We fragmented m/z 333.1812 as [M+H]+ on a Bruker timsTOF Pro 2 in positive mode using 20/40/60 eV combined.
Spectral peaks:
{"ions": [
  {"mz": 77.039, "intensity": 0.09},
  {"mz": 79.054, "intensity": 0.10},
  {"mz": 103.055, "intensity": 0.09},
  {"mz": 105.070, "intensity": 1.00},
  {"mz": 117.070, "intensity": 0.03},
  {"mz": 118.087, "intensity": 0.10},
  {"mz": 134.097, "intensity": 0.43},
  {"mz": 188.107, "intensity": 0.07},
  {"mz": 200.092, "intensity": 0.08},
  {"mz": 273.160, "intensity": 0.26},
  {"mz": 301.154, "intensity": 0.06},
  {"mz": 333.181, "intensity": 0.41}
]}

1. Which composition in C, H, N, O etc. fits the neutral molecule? C18H24N2O4
2. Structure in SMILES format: COC(=O)C(C)(C)NC(=O)C1CC(=O)N(CCc2ccccc2)C1
